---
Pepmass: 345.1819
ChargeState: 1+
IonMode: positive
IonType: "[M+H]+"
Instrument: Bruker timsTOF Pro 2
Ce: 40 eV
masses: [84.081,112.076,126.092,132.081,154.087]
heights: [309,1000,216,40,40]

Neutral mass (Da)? 344.1736. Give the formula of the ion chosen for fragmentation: C19H25N2O4+. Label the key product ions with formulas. 126.092 C7H12NO+; 112.076 C6H10NO+; 84.081 C5H10N+. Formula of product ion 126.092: C7H12NO+. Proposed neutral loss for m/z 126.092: C12H13NO3. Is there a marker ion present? 84.081 = tetrahydropyridinium (piperidine type). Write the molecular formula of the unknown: C19H24N2O4. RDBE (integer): 9. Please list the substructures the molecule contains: ester; amide; methoxy; benzene ring; piperidine. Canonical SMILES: COC(=O)C1CCN(C(=O)C2CCCN(C(C)=O)C2)c2ccccc21.
